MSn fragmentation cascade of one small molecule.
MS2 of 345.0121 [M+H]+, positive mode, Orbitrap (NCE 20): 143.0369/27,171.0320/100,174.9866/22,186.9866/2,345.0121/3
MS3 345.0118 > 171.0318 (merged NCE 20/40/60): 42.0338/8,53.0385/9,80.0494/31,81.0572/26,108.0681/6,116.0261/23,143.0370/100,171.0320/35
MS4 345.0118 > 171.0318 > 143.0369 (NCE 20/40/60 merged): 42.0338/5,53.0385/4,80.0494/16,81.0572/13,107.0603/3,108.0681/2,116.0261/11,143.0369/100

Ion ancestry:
C12H15BrClN4O+ -(C5H7BrN2)-> C7H8ClN2O+ -(CO)-> C6H8ClN2+
Q: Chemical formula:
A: C12H14BrClN4O
Q: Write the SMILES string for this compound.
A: Cc1nn(CC(=O)n2nc(C)c(Br)c2C)c(C)c1Cl
